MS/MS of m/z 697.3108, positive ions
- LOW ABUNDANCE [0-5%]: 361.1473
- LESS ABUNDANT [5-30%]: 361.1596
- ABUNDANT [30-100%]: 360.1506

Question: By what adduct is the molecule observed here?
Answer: [2M+Na]+
Question: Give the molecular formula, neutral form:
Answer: C14H22F3N3O3
Question: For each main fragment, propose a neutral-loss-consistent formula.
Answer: 360.1506 C14H22F3N3NaO3+
Question: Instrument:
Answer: Bruker timsTOF Pro 2
Question: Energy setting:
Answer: 20/40/60 eV combined
Question: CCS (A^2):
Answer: 241.1
